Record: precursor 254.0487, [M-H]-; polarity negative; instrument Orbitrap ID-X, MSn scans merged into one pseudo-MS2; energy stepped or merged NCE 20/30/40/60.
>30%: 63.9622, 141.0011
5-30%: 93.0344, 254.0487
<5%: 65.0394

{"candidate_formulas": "C6H14ClN5O2S (+1.2 ppm), C9H15F2NOS2 (-1.3 ppm), C12H6FN5O (+1.3 ppm), C8H11F2NO6 (+2.1 ppm), C11H13NO4S (-2.2 ppm); 8 CHNOPSFCl formulas within 5 ppm", "formula": "C11H13NO4S", "precursor_ion": "C11H12NO4S-", "fragments": "141.0011 C6H5O2S-; 63.9622 O2S-", "class": "Carboxylic acids and derivatives", "smiles": "c1(S(=O)(=O)N2CCCC2C(=O)O)ccccc1"}
